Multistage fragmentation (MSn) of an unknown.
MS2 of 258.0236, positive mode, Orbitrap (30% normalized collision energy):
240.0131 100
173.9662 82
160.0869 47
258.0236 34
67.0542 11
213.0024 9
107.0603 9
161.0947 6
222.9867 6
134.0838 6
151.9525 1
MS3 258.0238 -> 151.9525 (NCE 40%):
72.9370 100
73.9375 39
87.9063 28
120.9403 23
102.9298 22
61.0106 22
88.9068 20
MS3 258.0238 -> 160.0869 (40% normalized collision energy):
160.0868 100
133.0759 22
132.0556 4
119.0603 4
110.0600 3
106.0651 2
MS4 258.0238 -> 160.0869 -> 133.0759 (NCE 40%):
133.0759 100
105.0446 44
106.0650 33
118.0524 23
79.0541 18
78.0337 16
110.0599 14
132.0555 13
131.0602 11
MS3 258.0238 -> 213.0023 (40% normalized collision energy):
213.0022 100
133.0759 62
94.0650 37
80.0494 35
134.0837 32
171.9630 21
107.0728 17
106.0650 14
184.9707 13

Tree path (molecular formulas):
C9H13BrN3O+ -(BrH3O)-> C9H10N3+ -(CHN)-> C8H9N2+
C9H13BrN3O+ -(CH3NO)-> C8H10BrN2+
1. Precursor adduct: [M+H]+
2. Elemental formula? C9H12BrN3O
3. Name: 1-{[(5-bromopyrimidin-4-yl)amino]methyl}cyclobutan-1-ol
4. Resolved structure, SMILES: OC1(CNc2ncncc2Br)CCC1
